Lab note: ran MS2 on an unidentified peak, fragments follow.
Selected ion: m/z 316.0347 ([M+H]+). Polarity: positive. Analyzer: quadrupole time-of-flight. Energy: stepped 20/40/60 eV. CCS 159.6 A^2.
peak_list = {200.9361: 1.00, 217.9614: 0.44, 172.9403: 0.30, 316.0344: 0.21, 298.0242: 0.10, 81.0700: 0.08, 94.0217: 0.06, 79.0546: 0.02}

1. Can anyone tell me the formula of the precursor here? C13H16BrFNO2+
2. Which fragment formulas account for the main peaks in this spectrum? 298.0242 C13H14BrFNO+; 217.9614 C7H6BrFNO+; 200.9361 C7H3BrFO+; 172.9403 C6H3BrF+; 94.0217 C6H3F+; 81.0700 C6H9+
3. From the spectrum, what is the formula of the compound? C13H15BrFNO2
4. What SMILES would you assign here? CC1(C)C(O)CC1NC(=O)c1cc(F)ccc1Br
